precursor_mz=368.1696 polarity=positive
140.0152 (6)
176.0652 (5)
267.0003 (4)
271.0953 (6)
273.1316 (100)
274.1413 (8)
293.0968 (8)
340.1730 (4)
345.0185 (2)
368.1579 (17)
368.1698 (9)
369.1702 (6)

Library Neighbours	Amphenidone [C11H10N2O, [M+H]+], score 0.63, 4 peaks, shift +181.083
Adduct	[M+Na]+
Formula	C17H23N5O3
Fragments	340.1730 C16H23N5NaO2+; 273.1316 C12H18N4NaO2+
Neutral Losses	CO (carbon monoxide) to 340.1730
Groups	amide, pyridine, morpholine
Smiles	CC(C)c1n[nH]c(C2CN(C(=O)CCn3ccccc3=O)CCO2)n1
Instrument	Bruker timsTOF Pro 2
Collision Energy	40 eV
Ccs	180.7
